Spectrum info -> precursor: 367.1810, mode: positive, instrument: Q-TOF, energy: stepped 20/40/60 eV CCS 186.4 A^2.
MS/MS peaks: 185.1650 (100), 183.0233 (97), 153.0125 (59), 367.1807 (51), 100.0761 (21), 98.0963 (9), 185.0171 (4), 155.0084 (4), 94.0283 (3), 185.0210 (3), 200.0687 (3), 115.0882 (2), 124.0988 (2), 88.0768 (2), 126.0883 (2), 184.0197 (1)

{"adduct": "[M+H]+", "precursor_ion": "C17H27N4O3S+", "diagnostic_ions": "100.0761 = methylene-morpholinium", "formula": "C17H26N4O3S", "rdbe": "7", "groups": "tertiary amine; urea; piperidine; morpholine; thiazole", "smiles": "O=C(Nc1nc2c(s1)COCC2)N1CCCC(CN2CCOCC2)C1"}
